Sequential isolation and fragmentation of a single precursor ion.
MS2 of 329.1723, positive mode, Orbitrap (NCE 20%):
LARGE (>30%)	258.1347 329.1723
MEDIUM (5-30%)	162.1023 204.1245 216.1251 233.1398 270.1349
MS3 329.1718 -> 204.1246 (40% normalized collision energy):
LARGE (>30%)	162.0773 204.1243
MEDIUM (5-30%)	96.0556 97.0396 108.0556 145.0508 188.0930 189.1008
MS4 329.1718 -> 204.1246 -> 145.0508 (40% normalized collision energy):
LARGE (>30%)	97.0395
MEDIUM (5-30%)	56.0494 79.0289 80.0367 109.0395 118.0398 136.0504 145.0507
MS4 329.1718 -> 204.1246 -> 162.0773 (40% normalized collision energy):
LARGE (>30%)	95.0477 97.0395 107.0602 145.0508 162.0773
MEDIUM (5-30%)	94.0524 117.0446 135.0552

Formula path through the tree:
C16H21N6O2+ -(C6H7NO2)-> C10H14N5+ -(C3H9N)-> C7H5N4+
C16H21N6O2+ -(C6H7NO2)-> C10H14N5+ -(C3H6)-> C7H8N5+
Adduct: [M+H]+
Formula: C16H20N6O2
Name: 1-acetyl-N-[3-(propan-2-yl)-1-(pyrimidin-2-yl)-1H-pyrazol-5-yl]azetidine-3-carboxamide
Smiles: CC(=O)N1CC(C(=O)Nc2cc(C(C)C)nn2-c2ncccn2)C1
